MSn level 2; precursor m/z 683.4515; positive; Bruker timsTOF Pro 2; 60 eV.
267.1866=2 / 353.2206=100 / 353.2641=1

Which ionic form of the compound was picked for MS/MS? [2M+Na]+. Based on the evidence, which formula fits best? C20H30N2O2. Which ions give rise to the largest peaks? 353.2206 C20H30N2NaO2+. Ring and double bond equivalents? 7. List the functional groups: amide, methoxy, secondary amine, benzene ring, piperidine. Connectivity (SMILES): COCCC(=O)N1CCC(NC2c3cc(C)ccc3CC2C)CC1.
